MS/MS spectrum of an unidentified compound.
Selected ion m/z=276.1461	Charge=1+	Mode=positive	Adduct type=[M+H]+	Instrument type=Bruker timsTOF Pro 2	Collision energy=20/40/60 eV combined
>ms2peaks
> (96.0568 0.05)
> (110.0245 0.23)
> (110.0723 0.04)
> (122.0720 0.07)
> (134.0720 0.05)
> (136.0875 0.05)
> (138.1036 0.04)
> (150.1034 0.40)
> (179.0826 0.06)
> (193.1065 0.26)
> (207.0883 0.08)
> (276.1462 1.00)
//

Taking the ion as [M+H]+, the neutral mass is 276.1461 - 1.0073 = 275.1388 Da.
Candidates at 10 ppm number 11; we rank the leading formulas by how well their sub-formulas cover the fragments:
C13H17N5O2 +2.2 ppm, 100%
C7H19F2N5O4 -6.1 ppm, 82%
C10H18FN5O3 -2.0 ppm, 81%
C11H22N3O3P -3.8 ppm, 77%
C8H18ClN9 +5.3 ppm, 77%
Formula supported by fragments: C13H17N5O2, +2.2 ppm, RDBE 8.
Taking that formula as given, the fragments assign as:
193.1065 C9H13N4O+, loss of C4H5NO
179.0826 C9H11N2O2+, loss of C4H7N3
150.1034 C8H12N3+, loss of C5H6N2O2
122.0720 C6H8N3+, loss of C7H10N2O2
110.0245 C5H4NO2+, loss of C8H14N4
Candidate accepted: Cc1nc(C2CCCCN2C(=O)c2cc(C)on2)n[nH]1, C13H17N5O2.
